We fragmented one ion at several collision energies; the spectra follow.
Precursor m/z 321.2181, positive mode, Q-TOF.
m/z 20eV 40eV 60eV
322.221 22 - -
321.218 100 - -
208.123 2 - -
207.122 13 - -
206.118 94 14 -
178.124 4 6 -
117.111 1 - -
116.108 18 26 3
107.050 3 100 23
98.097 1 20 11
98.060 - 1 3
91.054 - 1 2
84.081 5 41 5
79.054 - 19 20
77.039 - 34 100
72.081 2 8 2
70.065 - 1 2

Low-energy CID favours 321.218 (C18H29N2O3+), whereas high-energy CID favours 77.039 (C6H5+).
So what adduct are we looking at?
[M+H]+
Key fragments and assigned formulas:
206.118 C12H16NO2+, 116.108 C6H14NO+, 107.050 C7H7O+, 98.097 C6H12N+, 84.081 C5H10N+, 79.054 C6H7+, 77.039 C6H5+
So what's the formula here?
C18H28N2O3
Which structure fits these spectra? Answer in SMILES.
CC1CN(C(C)(C)CNC(=O)COc2ccccc2)CC(C)O1
Which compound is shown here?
N-[2-(2,6-dimethylmorpholin-4-yl)-2-methylpropyl]-2-phenoxyacetamide
